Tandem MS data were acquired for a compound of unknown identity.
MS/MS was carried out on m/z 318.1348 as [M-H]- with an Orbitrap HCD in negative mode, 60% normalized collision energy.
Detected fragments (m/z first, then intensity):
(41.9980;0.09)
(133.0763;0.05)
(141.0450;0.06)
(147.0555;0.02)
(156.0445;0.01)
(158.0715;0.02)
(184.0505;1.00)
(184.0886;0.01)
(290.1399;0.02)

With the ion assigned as [M-H]-, the free molecule has mass 318.1348 + 1.0073 = 319.1421.
18 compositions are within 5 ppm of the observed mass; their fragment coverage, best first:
C18H17N5O -3.9 ppm, 100%
C12H21F4NO4 +4.4 ppm, 87%
C10H19ClFN9 -4.8 ppm, 86%
C8H23F2N7S2 -1.1 ppm, 80%
C10H21N7O3S -1.8 ppm, 14%
m/z 133.0763 -> C8H9N2- (from C18H17N5O); no match within C12H21F4NO4.
Going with C18H17N5O here - most fragments fit it, -3.9 ppm off, RDBE 13.
Assign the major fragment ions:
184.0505 C10H6N3O-, loss of C8H10N2
141.0450 C9H5N2-, loss of C9H11N3O
133.0763 C8H9N2-, loss of C10H7N3O
41.9980 CNO-, loss of C17H16N4; cyanate
Fragmentation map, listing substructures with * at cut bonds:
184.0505 *C(=O)Nc1cccc(-c2ccn[nH]2)c1
141.0450 *c1cccc(-c2ccn[nH]2)c1
133.0763 *c1ncnc2c1CCCC2
Conclusion: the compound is O=C(Nc1cccc(-c2ccn[nH]2)c1)c1ncnc2c1CCCC2, formula C18H17N5O.
